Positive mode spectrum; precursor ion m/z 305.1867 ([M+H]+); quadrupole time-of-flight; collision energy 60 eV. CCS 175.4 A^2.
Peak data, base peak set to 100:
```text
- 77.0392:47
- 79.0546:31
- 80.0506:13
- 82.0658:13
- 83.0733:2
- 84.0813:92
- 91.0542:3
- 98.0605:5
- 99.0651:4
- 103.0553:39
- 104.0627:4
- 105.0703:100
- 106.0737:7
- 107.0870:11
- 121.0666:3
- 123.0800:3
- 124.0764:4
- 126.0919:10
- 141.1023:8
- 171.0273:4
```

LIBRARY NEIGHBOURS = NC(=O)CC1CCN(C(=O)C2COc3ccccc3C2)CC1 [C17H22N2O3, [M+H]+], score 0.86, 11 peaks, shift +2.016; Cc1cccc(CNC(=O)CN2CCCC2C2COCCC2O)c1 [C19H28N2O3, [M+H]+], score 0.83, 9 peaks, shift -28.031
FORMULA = C17H24N2O3
FRAGMENTS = 107.0870 C8H11+, 105.0703 C8H9+, 103.0553 C8H7+, 84.0813 C5H10N+, 82.0658 C5H8N+, 80.0506 C5H6N+, 79.0546 C6H7+, 77.0392 C6H5+
SMILES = C(=O)(COc1cc(C)ccc1C)NC1CCN(C(C)=O)CC1
